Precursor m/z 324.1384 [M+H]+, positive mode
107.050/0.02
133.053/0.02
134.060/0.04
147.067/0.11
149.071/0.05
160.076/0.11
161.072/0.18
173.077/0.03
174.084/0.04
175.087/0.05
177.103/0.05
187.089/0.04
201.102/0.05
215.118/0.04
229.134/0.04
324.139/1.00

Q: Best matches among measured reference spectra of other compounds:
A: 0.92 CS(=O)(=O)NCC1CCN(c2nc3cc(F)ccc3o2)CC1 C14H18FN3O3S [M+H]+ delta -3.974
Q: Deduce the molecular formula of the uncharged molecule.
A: C15H21N3O3S
Q: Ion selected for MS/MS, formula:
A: C15H22N3O3S+
Q: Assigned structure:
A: Cc1ccc2oc(N3CCC(CNS(C)(=O)=O)CC3)nc2c1
Q: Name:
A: N-{[1-(5-methyl-1,3-benzoxazol-2-yl)piperidin-4-yl]methyl}methanesulfonamide
Q: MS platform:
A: Bruker timsTOF Pro 2
Q: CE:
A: 20/40/60 eV combined
Q: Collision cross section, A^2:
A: 173.3
